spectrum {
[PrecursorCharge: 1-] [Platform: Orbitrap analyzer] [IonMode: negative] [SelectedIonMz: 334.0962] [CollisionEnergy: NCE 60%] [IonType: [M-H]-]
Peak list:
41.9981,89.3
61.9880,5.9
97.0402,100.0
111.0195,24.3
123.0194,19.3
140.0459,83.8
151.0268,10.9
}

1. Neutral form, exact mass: 335.1037
2. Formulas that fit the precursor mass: C16H18ClN3O3 (-0.6 ppm), C12H22ClF3NO2P (+1.8 ppm), C17H13N5O3 (+4.9 ppm); 32 CHNOPSFCl formulas within 5 ppm
3. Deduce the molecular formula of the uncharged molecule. C16H18ClN3O3
4. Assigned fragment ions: 140.0459 C5H6N3O2-; 123.0194 C5H3N2O2-; 111.0195 C4H3N2O2-; 97.0402 C4H5N2O-; 41.9981 CNO-
5. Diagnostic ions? 41.9981 = cyanate
6. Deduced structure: CCCC(C(=O)NCc1cc(=O)[nH]c(=O)[nH]1)c1ccc(Cl)cc1
